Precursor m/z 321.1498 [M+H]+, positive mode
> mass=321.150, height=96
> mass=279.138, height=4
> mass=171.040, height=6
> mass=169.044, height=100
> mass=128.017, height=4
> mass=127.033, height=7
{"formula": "C14H20N6OS", "precursor_ion": "C14H21N6OS+", "rdbe": "8", "smiles": "CC(=O)N(C)c1nc(CNC2CCc3nc(C)nn3C2)cs1", "instrument": "Bruker timsTOF Pro 2", "collision_energy": "20 eV", "ccs": "165.7"}
